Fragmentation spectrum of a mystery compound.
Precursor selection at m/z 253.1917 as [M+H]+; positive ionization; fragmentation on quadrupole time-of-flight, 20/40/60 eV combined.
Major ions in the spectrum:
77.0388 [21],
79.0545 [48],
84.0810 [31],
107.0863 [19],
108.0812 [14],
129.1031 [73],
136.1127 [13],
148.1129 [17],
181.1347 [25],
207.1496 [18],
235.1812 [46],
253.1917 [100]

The [M+H]+ assignment implies a neutral mass of 253.1917 - 1.0073 = 252.1844 Da.
Within 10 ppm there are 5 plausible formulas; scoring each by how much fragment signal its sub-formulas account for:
C7H24N8S -0.2 ppm, 10%
C11H25FN2O3 -2.0 ppm, 20%
C14H24N2O2 +2.6 ppm, 100%
C7H21FN8O +8.7 ppm, 75%
Looks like C14H24N2O2 is the answer: fragments fit, +2.6 ppm, RDBE 4.
Subformula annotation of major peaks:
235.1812 C14H23N2O+, loss of water (H2O)
181.1347 C10H17N2O+, loss of C4H8O
129.1031 C6H13N2O+, loss of C8H12O
107.0863 C8H11+, loss of C6H14N2O2
84.0810 C5H10N+, loss of C9H15NO2
79.0545 C6H7+, loss of C8H18N2O2
77.0388 C6H5+, loss of C8H20N2O2
Fragment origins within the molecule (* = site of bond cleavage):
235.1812 *C(C)(C)CN(CC(N)=O)CC1(*)CC2CCC1C2
181.1347 *N(CC(N)=O)CC1(*)CC2CCC1C2
129.1031 *N(CC(N)=O)CC(*)(C)C
107.0863 *CC1(*)CC2CCC1C2
These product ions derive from CC1(C)CN(CC(N)=O)CC2(CC3CCC2C3)O1, molecular formula C14H24N2O2.
